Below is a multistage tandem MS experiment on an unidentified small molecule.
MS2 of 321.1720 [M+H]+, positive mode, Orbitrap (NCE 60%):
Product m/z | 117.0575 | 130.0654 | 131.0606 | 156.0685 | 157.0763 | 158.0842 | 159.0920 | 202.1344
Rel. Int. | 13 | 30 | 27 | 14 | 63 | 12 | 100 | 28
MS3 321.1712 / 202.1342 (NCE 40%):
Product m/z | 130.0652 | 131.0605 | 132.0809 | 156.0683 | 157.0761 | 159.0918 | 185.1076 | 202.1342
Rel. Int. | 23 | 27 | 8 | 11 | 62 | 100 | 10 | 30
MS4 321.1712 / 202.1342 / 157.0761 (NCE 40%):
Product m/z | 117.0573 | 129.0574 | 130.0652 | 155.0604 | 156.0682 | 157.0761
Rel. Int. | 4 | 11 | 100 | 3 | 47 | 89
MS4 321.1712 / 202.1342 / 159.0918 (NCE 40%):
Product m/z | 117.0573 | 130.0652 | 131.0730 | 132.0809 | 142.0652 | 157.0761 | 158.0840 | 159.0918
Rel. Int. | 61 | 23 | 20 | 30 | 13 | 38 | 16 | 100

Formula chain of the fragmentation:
C19H21N4O+, minus C7H5NO gives C12H16N3+, minus C2H7N gives C10H9N2+
C19H21N4O+, minus C7H5NO gives C12H16N3+, minus C2H5N gives C10H11N2+
- What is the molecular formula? C19H20N4O
- Annotated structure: O=C(Nc1ccccc1)N1CCN(c2cccc3[nH]ccc23)CC1
- Which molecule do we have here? iGOT1-01
